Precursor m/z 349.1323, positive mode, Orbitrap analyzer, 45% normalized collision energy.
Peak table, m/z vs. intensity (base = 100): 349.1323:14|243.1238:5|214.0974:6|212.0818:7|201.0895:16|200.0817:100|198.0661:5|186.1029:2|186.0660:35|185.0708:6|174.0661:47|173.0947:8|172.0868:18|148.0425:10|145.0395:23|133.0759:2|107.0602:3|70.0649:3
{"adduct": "[M+H]+", "formula": "C16H20N4O3S", "smiles": "CN(CC1CN(c2cc(=O)n3ccccc3n2)C1)S(=O)(=O)C1CC1"}
